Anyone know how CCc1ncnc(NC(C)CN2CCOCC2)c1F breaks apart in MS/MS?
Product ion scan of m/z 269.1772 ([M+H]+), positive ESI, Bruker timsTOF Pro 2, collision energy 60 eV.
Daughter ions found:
HIGH (above 30% of base peak): [125.0516 [C6H6FN2+] 127.0550 142.0781 [C6H9FN3+] 166.0782 [C8H9FN3+] 167.0858]
MID (5-30%): [98.0406 126.0591 [C6H7FN2+] 139.0676 [C7H8FN2+] 140.0629 [C6H7FN3+] 152.0624 [C7H7FN3+] 154.0783 [C7H9FN3+] 182.1096 [C9H13FN3+]]
